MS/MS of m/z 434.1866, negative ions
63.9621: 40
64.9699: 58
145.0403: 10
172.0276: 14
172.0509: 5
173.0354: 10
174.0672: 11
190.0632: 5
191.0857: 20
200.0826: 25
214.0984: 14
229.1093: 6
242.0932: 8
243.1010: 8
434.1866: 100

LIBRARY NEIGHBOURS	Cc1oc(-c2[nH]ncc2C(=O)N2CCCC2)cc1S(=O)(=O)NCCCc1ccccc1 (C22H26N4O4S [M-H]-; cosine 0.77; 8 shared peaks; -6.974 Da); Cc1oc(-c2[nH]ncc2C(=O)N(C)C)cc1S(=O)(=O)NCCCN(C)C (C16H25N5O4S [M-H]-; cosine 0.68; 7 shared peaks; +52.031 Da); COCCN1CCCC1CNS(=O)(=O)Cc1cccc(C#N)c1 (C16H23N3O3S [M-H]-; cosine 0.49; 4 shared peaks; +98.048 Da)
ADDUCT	[M-H]-
CANDIDATE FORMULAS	C20H29N5O4S (-0.3 ppm), C19H31ClFN3O5 (+0.6 ppm), C17H27F2N5O6 (+2.2 ppm), C22H31Cl2N5 (-4.1 ppm); 73 CHNOPSFCl formulas within 5 ppm
FORMULA	C20H29N5O4S
FRAGMENTS	214.0984 C12H12N3O-; 191.0857 C7H15N2O2S-; 174.0672 C9H8N3O-; 64.9699 HO2S-; 63.9621 O2S-
SMILES	CCCN1CCN(S(=O)(=O)c2cc(-c3[nH]ncc3C(=O)N3CCCC3)oc2C)CC1
NAME	1-({2-METHYL-5-[4-(PYRROLIDINE-1-CARBONYL)-1H-PYRAZOL-5-YL]FURAN-3-YL}SULFONYL)-4-PROPYLPIPERAZINE
INSTRUMENT	Orbitrap ID-X
COLLISION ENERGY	NCE 20/60 merged
